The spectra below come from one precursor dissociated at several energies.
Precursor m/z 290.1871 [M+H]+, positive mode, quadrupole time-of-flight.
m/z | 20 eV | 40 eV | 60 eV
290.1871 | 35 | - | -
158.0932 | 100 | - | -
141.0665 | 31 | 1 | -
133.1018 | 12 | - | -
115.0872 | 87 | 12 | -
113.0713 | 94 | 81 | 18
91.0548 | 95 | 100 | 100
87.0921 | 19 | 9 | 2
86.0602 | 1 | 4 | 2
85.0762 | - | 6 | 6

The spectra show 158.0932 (C6H12N3O2+) as the strongest signal at low energy, with 91.0548 (C7H7+) taking its place at high energy.
Peak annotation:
158.0932 C6H12N3O2+, 141.0665 C6H9N2O2+, 133.1018 C10H13+, 115.0872 C5H11N2O+, 113.0713 C5H9N2O+, 91.0548 C7H7+, 87.0921 C4H11N2+
What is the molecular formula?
C16H23N3O2
Structure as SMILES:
CCC(Cc1ccccc1)NC(=O)N1CCN(C)C(=O)C1
